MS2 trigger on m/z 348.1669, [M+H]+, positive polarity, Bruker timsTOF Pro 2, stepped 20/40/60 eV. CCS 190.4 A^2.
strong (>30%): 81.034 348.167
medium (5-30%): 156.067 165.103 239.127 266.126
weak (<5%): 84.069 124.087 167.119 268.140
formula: C16H21N5O4
groups: amide; alcohol; tertiary amine; piperazine; furan
smiles: c1c(C(=O)N2CCN(Cc3ccco3)CC2)nnn1C1COCC1O
